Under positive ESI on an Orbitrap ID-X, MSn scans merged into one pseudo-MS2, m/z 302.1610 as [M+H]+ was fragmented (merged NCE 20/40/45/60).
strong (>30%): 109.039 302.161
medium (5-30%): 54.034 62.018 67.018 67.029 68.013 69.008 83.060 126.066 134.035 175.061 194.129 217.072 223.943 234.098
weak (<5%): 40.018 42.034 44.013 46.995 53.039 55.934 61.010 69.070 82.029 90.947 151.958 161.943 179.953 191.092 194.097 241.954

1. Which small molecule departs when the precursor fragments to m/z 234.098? C5H8
2. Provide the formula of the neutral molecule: C15H19N5O2
3. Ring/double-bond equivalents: 9
4. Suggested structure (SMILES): Cc1cc(=O)nc(-n2ncc(C(=O)NC3CCCC3)c2C)[nH]1
